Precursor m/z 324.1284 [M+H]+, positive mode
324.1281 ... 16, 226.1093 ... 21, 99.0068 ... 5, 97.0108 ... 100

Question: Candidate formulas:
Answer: C17H17N5S (+2.0 ppm), C8H21Cl2F2N7 (+2.4 ppm), C16H21NO4S (+6.2 ppm); 43 CHNOPSFCl formulas within 10 ppm
Question: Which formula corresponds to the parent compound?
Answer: C17H17N5S
Question: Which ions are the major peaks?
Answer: 226.1093 C12H12N5+, 97.0108 C5H5S+
Question: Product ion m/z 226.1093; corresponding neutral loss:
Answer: C5H6S
Question: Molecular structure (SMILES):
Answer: N#Cc1c(N2CCN(Cc3cccs3)CC2)nc2ccccn12
Question: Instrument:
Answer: Bruker timsTOF Pro 2
Question: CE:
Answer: 20 eV
Question: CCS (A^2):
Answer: 178.5
